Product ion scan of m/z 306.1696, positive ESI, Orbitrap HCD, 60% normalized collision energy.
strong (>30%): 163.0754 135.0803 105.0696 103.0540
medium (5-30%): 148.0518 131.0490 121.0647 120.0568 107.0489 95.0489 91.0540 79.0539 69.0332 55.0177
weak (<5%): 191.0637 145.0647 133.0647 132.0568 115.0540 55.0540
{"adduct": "[M+H]+", "diagnostic_ions": "91.0540 = benzyl/tropylium", "formula": "C17H23NO4", "rdbe": "7", "groups": "amide; methoxy; benzene ring", "smiles": "CCC1OCCC1C(=O)NC1CCOc2ccc(OC)cc21"}
